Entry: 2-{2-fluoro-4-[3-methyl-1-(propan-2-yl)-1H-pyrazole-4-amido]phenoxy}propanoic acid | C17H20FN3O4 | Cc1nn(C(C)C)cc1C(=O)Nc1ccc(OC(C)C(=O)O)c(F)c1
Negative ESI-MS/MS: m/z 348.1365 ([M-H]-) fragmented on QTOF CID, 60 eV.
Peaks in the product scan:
81.046 (4), 104.015 (2), 125.028 (100), 134.024 (2), 152.015 (11), 170.036 (6), 171.020 (3), 172.027 (3), 174.023 (7), 184.048 (8), 185.058 (13), 186.066 (2), 198.031 (3), 212.046 (10), 213.055 (31), 276.116 (3)
